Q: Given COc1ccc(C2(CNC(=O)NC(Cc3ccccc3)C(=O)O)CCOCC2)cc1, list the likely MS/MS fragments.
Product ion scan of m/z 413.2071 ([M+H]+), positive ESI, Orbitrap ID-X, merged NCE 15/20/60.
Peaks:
mz,intensity
103.0539,5
120.0805,81
121.0644,4
131.0488,2
144.0566,2
159.0802,3
166.0864,100
248.1283,2
